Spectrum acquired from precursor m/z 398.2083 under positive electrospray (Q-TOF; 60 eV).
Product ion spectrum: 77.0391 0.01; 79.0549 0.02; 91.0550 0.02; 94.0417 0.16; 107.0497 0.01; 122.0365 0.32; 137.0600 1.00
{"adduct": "[M+H]+", "neutral_mass": "397.2002", "precursor_ion": "C22H28N3O4+", "fragments": "137.0600 C8H9O2+", "formula": "C22H27N3O4", "rdbe": "11", "groups": "amide; methoxy; secondary amine; benzene ring; pyrrolidine", "smiles": "COc1cc(CNC(=O)c2ncoc2C2C3CNC2C3)ccc1OC1CCCC1"}
